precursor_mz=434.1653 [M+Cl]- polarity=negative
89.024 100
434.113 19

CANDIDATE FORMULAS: C22H26FN3O3 (+0.2 ppm), C15H26FN9OS (-1.5 ppm), C24H30ClNO2 (-1.5 ppm); 39 CHNOPSFCl formulas within 5 ppm
FORMULA: C22H26FN3O3
PRECURSOR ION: C22H26ClFN3O3-
RDBE: 11
SMILES: c1ccc(OC)cc1CNC(=O)N1CCC(C(=O)NCc2ccc(F)cc2)CC1
INSTRUMENT: Orbitrap ID-X
COLLISION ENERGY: 20% (normalized)
